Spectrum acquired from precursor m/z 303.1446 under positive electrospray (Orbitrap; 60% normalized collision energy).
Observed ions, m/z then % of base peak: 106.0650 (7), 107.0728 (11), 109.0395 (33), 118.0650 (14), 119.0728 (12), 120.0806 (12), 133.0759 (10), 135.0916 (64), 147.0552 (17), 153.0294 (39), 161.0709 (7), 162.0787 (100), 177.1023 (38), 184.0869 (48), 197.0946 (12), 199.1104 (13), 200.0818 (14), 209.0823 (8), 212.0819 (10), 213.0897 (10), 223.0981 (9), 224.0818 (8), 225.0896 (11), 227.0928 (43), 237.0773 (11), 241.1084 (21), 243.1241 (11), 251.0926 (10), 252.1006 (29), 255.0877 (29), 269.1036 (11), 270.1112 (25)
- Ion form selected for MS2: [M+H]+
- Report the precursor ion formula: C15H19N4O3+
- Formula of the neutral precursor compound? C15H18N4O3
- Moieties: carboxylic acid; amide; aniline nitrogen; benzene ring; pyrazole
- Structure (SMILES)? Cc1c(NC(=O)c2c(C(=O)O)cnn2C)cccc1N(C)C
